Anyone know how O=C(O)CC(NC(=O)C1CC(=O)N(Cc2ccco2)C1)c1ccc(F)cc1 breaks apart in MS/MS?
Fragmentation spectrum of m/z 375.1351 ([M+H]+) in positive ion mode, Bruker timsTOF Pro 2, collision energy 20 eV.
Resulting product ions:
81.034(100%) "C5H5O+";141.066(81%) "C6H9N2O2+";307.109(49%) "C15H16FN2O4+";112.040(12%) "C5H6NO2+";167.051(10%) "C9H8FO2+";125.040(8%);149.039(5%) "C9H6FO+";209.091(5%) "C10H13N2O3+";375.140(4%);124.039(3%) "C6H6NO2+";247.088(2%) "C13H12FN2O2+";163.088(2%)
Collision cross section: 190.0
